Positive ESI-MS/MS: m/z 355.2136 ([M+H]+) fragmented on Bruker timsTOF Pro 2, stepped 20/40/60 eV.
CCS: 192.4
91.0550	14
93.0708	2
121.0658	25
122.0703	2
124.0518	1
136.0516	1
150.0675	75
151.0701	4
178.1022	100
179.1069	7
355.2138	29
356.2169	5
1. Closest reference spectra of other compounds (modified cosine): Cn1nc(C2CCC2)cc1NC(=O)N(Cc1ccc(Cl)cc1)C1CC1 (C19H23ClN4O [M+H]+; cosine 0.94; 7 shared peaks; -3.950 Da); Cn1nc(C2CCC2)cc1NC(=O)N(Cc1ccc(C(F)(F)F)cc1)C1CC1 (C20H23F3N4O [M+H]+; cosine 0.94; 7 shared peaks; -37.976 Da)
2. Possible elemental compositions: C20H26N4O2 (+2.1 ppm), C17H30N4O2S (-7.4 ppm), C18H25F3N4 (+9.0 ppm); 39 CHNOPSFCl formulas within 10 ppm
3. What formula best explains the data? C20H26N4O2
4. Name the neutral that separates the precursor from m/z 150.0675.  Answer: C13H19NO
5. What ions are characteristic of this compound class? 91.0550 = benzyl/tropylium
6. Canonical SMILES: COc1ccccc1CN(C(=O)Nc1cc(C2CCC2)nn1C)C1CC1
